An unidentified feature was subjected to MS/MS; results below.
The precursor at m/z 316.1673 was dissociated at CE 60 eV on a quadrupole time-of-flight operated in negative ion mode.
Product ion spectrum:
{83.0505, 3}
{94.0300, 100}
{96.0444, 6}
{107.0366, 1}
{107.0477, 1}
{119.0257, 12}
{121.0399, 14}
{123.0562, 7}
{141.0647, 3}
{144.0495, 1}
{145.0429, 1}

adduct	[M-H]-
formula	C17H23N3O3
smiles	O=C1CCCC(C(=O)NCc2cccnc2OC2CCCC2)N1
name	(2R)-N-{[2-(cyclopentyloxy)pyridin-3-yl]methyl}-6-oxopiperidine-2-carboxamide
